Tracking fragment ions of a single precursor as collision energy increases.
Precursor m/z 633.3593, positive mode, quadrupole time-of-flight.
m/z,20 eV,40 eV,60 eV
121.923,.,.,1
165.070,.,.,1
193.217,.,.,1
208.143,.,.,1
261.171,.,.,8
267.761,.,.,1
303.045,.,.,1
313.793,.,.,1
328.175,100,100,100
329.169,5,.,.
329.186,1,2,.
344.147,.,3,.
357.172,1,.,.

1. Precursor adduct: [2M+Na]+
2. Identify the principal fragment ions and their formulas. 328.175 C15H23N5NaO2+
3. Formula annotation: C15H23N5O2
4. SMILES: C1CCCCN1c1cc(N2CC(OC)CC2C(N)=O)ncn1
